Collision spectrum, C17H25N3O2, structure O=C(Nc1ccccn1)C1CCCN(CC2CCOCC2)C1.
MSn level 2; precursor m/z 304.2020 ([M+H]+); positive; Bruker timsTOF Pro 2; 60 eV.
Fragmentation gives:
161.0716=562 | 150.1285=73 | 149.0714=75 | 133.0767=101 | 131.0611=126 | 124.0763=286 | 121.0406=290 | 119.0612=84 | 112.0764=67 | 107.0612=755 | 99.0809=352 | 97.0655=386 | 96.0810=97 | 95.0616=1000 | 94.0657=77 | 84.0816=200 | 81.0706=150 | 79.0550=209 | 78.0347=964 | 77.0396=155
